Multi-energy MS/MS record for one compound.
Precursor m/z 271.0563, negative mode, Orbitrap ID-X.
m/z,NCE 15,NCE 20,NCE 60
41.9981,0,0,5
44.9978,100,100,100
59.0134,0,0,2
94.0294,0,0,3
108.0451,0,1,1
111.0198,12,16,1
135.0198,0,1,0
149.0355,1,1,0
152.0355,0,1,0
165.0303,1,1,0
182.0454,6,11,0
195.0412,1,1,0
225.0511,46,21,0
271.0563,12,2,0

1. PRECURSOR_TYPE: [M+HCOO]-
2. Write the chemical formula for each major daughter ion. 225.0511 C9H9N2O5-; 182.0454 C8H8NO4-; 111.0198 C4H3N2O2-
3. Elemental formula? C9H10N2O5
4. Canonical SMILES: O=c1ccn2c(n1)OC1C(O)C(CO)OC12
